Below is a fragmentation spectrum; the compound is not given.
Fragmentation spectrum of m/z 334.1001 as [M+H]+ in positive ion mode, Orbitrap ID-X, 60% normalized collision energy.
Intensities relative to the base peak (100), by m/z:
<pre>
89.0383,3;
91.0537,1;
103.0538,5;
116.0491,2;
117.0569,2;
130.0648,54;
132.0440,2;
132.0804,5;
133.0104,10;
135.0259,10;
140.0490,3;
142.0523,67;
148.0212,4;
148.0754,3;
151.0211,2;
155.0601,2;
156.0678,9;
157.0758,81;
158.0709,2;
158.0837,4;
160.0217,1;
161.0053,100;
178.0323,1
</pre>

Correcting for [M+H]+, the parent compound comes out at 334.1001 - 1.0073 = 333.0928 Da.
Formula: C19H15N3OS, -2.3 ppm, RDBE 14 (one of 39 candidates at 5 ppm).
Main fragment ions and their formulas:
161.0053 C9H5OS+, loss of C10H11N3
157.0758 C10H9N2+, loss of C9H7NOS
142.0523 C9H6N2+, loss of C10H10NOS
133.0104 C8H5S+, loss of C11H11N3O
130.0648 C9H8N+, loss of C10H8N2OS; indolylmethyl (quinolinium)
Bond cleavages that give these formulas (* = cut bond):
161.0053 *C(=O)c1csc2ccccc12
157.0758 *N=Cc1c(C)[nH]c2ccccc12
142.0523 *N=Cc1c(*)[nH]c2ccccc12
133.0104 *c1csc2ccccc12
The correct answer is N'-[(2-methyl-1H-indol-3-yl)methylene]-1-benzothiophene-3-carbohydrazide, C19H15N3OS, SMILES Cc1[nH]c2ccccc2c1C=NNC(=O)c1csc2ccccc12.
